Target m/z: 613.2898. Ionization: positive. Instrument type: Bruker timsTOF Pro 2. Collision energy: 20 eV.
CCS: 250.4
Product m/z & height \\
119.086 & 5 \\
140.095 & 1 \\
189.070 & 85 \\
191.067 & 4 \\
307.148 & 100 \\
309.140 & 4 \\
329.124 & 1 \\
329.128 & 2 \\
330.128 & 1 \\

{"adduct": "[2M+H]+", "formula": "C16H22N2O2S", "groups": "benzene ring", "smiles": "CCC(c1ccccc1)S(=O)Cc1nnc(C(C)(C)C)o1"}
